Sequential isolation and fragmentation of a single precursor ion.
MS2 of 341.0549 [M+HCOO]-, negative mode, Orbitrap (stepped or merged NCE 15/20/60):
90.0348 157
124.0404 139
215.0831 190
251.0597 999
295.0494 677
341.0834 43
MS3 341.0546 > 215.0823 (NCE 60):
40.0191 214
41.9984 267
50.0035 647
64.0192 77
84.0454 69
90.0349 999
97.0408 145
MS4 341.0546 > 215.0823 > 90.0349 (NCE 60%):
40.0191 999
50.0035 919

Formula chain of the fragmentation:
C14H14ClN2O6- -(C2H3ClO4)-> C12H11N2O2- -(C6H7NO2)-> C6H4N-
Which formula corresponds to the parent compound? C13H13ClN2O4. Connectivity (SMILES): O=C(CNC(=O)C1CC1)Nc1ccc(Cl)c(C(=O)O)c1.
